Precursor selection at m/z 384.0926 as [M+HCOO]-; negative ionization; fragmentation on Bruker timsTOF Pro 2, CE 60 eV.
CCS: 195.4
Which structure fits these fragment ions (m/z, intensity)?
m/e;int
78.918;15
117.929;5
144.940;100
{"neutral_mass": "339.0946", "formula": "C15H22BrN3O", "fragments": "144.940 C3H2BrN2-, 78.918 Br-", "groups": "amide; pyrazole; aryl bromide", "smiles": "CC(NC(=O)CCn1cc(Br)cn1)C1CC2CCC1C2"}
